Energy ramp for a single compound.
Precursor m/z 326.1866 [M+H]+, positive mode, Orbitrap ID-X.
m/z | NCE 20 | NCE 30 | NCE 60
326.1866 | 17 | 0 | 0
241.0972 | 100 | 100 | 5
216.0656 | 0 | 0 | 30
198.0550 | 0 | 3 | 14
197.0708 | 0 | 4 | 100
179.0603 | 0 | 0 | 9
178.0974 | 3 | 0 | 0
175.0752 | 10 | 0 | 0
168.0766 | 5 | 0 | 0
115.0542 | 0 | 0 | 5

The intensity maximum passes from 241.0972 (C14H13N2O2+) at low energy to 197.0708 (C12H9N2O+) at high energy.
1. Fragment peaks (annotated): 241.0972 C14H13N2O2+; 198.0550 C12H8NO2+; 197.0708 C12H9N2O+
2. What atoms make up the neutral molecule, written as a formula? C19H23N3O2
3. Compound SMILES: c1ccccc1-c1ccc(C(=O)NCCN(CC)C2CC2)c(=O)[nH]1
